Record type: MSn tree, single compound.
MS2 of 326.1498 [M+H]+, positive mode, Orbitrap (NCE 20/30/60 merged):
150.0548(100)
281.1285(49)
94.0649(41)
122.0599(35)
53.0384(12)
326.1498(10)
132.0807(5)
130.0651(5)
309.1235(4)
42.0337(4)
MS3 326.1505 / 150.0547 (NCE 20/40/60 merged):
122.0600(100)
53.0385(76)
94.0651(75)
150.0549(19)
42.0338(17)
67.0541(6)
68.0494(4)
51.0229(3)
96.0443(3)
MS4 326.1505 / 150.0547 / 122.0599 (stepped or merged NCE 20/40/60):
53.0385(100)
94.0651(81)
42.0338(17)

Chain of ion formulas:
C18H20N3O3+, minus C10H12N2O gives C8H8NO2+, minus CO gives C7H8NO+
1. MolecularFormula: C18H19N3O3
2. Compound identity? (3S)-2-(2-cyclopropyl-4-methyl-1,3-oxazole-5-carbonyl)-1,2,3,4-tetrahydroisoquinoline-3-carboxamide
3. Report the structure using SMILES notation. Cc1nc(C2CC2)oc1C(=O)N1Cc2ccccc2CC1C(N)=O
